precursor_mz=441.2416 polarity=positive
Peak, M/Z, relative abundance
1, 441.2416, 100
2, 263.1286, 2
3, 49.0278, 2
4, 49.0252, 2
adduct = [M+H]+
neutral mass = 440.2345
formula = C22H36N2O5S
class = Organic acids and derivatives > Carboxylic acids and derivatives > Amino acids, peptides, and analogues
smiles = CCCCS(=O)(=O)NC(Cc1ccc(OCCCCC2CCNCC2)cc1)C(=O)O
name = tirofiban
instrument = Orbitrap ID-X
collision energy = NCE 20%
